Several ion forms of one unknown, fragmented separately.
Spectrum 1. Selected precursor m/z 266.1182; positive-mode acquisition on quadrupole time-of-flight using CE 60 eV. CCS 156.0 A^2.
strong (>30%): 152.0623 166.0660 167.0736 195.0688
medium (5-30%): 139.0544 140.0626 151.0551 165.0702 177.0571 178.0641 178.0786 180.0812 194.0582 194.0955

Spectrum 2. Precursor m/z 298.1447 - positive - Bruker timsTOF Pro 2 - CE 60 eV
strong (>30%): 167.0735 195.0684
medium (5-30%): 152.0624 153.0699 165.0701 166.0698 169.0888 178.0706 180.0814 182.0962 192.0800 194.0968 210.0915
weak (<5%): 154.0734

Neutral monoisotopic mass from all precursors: 297.1371 from 266.1182 as [M+H-CH3OH]+; 297.1374 from 298.1447 as [M+H]+.
FORMULA: C18H19NO3
FRAGMENTS: from the [M+H]+ precursor, 195.0684 C13H9NO+; 180.0814 C13H10N+; 169.0888 C12H11N+; 167.0735 C12H9N+; 165.0701 C13H9+
SMILES: COC(=O)CCC(=O)N(C)c1ccccc1-c1ccccc1
